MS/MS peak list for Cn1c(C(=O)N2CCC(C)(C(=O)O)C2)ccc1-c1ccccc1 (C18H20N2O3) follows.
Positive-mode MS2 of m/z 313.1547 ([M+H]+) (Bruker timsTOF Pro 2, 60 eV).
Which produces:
84.082 26
89.039 24
115.055 999
127.055 25
128.064 79
129.071 104
156.081 31
184.077 212
